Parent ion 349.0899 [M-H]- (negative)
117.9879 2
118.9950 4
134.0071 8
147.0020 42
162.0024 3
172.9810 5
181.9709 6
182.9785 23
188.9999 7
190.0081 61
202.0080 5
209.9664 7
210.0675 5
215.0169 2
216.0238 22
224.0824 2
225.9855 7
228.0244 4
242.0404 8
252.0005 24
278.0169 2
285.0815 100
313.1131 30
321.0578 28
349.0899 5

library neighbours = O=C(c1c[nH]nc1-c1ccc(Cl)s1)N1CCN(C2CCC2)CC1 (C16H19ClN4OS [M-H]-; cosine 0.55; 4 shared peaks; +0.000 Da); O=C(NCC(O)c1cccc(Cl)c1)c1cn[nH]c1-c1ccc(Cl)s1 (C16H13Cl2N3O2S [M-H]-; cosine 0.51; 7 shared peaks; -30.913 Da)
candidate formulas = C16H19ClN4OS (+1.0 ppm), C10H15FN6O7 (-4.1 ppm), C15H23ClO5S (+4.9 ppm), C11H17Cl2FN8 (+9.9 ppm); 113 CHNOPSFCl formulas within 10 ppm
formula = C16H19ClN4OS
precursor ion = C16H18ClN4OS-
neutral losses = C2H4 (ethylene) to 321.0578; ClH (hydrogen chloride) to 313.1131
groups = amide; tertiary amine; pyrrolidine; thiophene; pyrazole; aryl chloride
smiles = CC1CC(NC(=O)c2c[nH]nc2-c2ccc(Cl)s2)CN1C1CC1
instrument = Bruker timsTOF Pro 2
collision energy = 40 eV
ccs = 189.1
